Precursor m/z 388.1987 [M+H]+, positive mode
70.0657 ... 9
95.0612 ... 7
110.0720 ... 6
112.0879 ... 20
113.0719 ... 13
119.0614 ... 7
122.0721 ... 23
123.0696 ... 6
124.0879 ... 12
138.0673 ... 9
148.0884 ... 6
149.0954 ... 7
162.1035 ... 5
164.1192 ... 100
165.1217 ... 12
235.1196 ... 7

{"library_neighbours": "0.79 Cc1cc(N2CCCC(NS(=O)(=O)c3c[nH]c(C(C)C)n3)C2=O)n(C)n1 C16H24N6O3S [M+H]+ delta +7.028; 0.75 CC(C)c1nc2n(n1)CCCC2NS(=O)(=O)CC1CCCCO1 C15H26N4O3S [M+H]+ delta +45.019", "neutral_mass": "387.1907", "candidate_formulas": "C14H28F3N5O2S (-0.4 ppm), C19H25N5O4 (+2.0 ppm), C15H29F3N3O3P (+4.0 ppm), C21H29ClF3N (-6.8 ppm), C22H27ClFN3 (+9.5 ppm); 71 CHNOPSFCl formulas within 10 ppm", "formula": "C19H25N5O4", "groups": "lactam; methoxy; urea; benzene ring; pyrazole", "smiles": "COc1ccc(NC(=O)NC2CCCN(c3cc(C)nn3C)C2=O)cc1OC", "instrument": "Bruker timsTOF Pro 2", "collision_energy": "60 eV", "ccs": "201.6"}
